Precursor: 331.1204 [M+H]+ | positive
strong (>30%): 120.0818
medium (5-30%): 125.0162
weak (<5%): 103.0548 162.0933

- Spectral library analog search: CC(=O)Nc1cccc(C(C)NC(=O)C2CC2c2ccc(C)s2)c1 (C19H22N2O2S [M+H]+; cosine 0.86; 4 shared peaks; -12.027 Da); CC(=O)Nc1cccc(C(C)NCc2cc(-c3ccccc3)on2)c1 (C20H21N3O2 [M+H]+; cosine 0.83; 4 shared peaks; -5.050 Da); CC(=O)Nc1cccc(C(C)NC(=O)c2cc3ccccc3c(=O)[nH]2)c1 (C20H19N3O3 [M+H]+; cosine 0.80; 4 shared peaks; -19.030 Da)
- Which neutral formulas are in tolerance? C18H19ClN2O2 (-1.2 ppm), C15H20ClFN2O3 (-4.6 ppm), C10H24Cl2N6S (-8.8 ppm); 65 CHNOPSFCl formulas within 10 ppm
- Predicted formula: C18H19ClN2O2
- Suggested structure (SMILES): CC(=O)NC(Cc1ccccc1)C(=O)NCc1ccc(Cl)cc1
- What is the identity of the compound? (2S)-N-[(4-chlorophenyl)methyl]-2-acetamido-3-phenylpropanamide
- Instrument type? Bruker timsTOF Pro 2
- Collision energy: 40 eV
- Collision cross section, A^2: 251.5
